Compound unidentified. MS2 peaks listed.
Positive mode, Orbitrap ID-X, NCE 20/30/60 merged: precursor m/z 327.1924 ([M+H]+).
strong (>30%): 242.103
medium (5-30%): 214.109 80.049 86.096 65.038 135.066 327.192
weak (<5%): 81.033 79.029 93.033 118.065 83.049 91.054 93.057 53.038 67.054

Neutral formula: C17H22N6O
Structure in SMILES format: Cc1nnc2ccc(NCC(c3ccco3)N3CCCCC3)nn12
